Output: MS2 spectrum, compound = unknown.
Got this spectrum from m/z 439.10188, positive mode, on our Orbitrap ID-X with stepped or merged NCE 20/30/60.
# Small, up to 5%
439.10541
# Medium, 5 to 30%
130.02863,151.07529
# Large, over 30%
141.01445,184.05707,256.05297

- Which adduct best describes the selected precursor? [M+H]+
- What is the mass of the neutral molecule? 438.0947
- Proposed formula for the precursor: C24H18ClF2N2O2+
- Annotate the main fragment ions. 184.05707 C9H8F2NO+, 141.01445 C7H3F2O+, 130.02863 C8H4NO+
- Ion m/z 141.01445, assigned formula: C7H3F2O+
- Seeing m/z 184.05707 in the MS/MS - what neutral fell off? C15H10ClNO
- Chemical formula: C24H17ClF2N2O2
- RDBE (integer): 16
- Contained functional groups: amide; lactam; benzene ring; aryl fluoride; aryl chloride
- Inferred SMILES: Cc1cc(C23c4ccccc4C(=O)N2CCN3C(=O)c2ccc(F)c(F)c2)ccc1Cl
- Record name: (R)-VU 6008667
